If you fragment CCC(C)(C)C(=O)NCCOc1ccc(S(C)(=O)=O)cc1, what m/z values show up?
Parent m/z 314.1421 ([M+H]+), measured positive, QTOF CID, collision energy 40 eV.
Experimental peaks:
strong (>30%): 71.0860 142.1232
medium (5-30%): 72.0448 94.0417 98.0604 112.0758 113.0838 173.0272
weak (<5%): 86.0608 91.0554 120.0572 127.0995
